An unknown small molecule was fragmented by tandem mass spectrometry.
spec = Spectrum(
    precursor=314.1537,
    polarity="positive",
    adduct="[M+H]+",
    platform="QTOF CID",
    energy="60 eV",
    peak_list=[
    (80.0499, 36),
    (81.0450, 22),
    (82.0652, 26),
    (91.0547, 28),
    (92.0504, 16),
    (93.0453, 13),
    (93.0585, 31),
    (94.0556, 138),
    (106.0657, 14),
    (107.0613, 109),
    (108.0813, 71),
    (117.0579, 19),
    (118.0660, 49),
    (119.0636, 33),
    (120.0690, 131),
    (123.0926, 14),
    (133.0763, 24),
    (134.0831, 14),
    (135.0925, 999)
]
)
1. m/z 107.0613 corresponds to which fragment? C6H7N2+
2. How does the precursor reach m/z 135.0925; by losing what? C6H13NO3S
3. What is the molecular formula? C14H23N3O3S
4. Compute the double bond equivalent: 5
5. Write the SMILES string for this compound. O=S(=O)(CCC1CCCO1)NCc1cn2c(n1)CCCC2
